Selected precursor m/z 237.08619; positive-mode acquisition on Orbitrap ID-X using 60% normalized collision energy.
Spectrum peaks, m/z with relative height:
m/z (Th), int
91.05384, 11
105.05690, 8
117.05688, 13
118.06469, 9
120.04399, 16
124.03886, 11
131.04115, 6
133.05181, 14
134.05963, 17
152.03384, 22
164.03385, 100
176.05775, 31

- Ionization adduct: [M+H]+
- Composition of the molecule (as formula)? C11H12N2O4
- Proposed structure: COc1ccc(C(=O)O)cc1N1CCNC1=O
